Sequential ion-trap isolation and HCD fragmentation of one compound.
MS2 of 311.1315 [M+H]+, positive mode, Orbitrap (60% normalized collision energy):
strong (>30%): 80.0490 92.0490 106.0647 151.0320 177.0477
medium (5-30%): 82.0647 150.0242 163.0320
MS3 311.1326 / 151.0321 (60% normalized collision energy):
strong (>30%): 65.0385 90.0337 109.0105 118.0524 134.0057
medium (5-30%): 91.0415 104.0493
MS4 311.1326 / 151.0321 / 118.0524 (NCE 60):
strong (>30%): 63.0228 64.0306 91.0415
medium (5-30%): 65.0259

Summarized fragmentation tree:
C17H19N4S+, minus C10H12N2 gives C7H7N2S+, minus HS gives C7H6N2+
FORMULA	C17H18N4S
SMILES	c1cc(CN2CCN(c3nsc4ccccc34)CC2)ccn1
